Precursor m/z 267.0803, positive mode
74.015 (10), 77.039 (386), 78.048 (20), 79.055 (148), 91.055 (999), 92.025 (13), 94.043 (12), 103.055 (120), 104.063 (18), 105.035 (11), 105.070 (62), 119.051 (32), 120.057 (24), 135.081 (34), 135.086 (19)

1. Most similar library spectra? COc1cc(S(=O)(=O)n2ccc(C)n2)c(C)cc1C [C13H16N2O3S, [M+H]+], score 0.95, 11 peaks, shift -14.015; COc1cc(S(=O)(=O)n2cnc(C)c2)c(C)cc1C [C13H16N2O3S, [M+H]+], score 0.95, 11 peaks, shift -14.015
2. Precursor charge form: [M+H]+
3. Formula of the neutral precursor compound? C12H14N2O3S
4. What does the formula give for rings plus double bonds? 7
5. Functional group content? methoxy; benzene ring; pyrazole
6. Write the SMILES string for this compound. COc1cc(S(=O)(=O)n2cccn2)c(C)cc1C
7. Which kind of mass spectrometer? Bruker timsTOF Pro 2
8. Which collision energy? 60 eV
9. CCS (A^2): 156.2
